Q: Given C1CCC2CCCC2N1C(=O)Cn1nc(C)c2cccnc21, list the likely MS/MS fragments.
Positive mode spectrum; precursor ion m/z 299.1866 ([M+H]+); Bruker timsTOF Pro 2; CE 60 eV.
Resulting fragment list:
mz	norm. int.	Ion
146.072	1.000	C8H8N3+
92.050	0.577	C6H6N+
119.061	0.367
118.054	0.310
117.058	0.302	C8H7N+
102.034	0.213
91.055	0.176	C7H7+
129.045	0.158	C8H5N2+
78.034	0.126	C5H4N+
105.045	0.058
65.039	0.040	C5H5+
134.071	0.029	C7H8N3+
91.042	0.025	C6H5N+
79.055	0.021	C6H7+
